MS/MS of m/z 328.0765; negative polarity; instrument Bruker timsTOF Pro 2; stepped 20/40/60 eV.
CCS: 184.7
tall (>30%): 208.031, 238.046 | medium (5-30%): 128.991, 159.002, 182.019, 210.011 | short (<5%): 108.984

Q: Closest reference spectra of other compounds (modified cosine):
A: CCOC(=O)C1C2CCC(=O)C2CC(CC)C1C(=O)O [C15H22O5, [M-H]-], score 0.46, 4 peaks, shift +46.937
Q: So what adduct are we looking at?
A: [M-H]-
Q: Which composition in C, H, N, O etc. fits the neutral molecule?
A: C15H17ClFNO4
Q: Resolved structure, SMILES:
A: c1(C2OCCC2NC(=O)CC(=O)OCC)ccc(Cl)c(F)c1
